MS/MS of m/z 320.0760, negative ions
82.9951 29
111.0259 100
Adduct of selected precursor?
[M-H]-
Possible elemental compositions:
C16H16FNO3S (-0.7 ppm), C14H16ClN5S (+5.6 ppm), C10H21ClFNO5S (+6.2 ppm), C9H21FNO6PS (+6.7 ppm), C16H11N5O3 (-9.1 ppm); 65 CHNOPSFCl formulas within 10 ppm
Formula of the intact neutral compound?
C16H16FNO3S
Name:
3-[(3-ethylthiophen-2-yl)formamido]-2-(4-fluorophenyl)propanoic acid
Putative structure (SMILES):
c1(C(=O)NCC(C(=O)O)c2ccc(F)cc2)sccc1CC
Instrument:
Bruker timsTOF Pro 2
Collision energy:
60 eV
Collision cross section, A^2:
263.9
